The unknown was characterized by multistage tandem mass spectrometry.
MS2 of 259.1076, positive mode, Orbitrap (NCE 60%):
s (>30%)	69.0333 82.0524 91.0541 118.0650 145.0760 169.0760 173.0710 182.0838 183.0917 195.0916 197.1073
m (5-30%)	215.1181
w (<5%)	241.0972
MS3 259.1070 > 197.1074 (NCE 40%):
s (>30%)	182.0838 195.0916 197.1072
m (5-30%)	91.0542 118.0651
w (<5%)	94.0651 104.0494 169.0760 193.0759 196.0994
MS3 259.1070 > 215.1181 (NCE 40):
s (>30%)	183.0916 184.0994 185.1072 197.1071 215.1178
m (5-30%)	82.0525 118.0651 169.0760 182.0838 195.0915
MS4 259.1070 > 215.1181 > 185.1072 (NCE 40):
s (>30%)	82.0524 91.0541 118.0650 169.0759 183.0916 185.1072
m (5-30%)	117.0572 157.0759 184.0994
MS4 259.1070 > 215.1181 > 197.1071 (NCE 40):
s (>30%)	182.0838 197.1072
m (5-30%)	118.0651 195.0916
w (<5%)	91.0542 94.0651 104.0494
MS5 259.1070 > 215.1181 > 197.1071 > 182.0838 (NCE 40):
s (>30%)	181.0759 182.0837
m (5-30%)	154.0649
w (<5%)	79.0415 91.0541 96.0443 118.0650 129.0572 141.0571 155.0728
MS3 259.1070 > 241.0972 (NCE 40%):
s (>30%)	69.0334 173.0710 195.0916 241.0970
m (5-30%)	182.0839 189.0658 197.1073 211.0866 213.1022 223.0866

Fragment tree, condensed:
C14H15N2O3+ -(CH2O3)-> C13H13N2+
C14H15N2O3+ -(CO2)-> C13H15N2O+ -(CH2O)-> C12H13N2+
C14H15N2O3+ -(CO2)-> C13H15N2O+ -(H2O)-> C13H13N2+ -(CH3)-> C12H10N2+
C14H15N2O3+ -(H2O)-> C14H13N2O2+
adduct: [M+H]+
formula: C14H14N2O3
smiles: c1cccc(-n2ccnc2C2OCCC2C(=O)O)c1
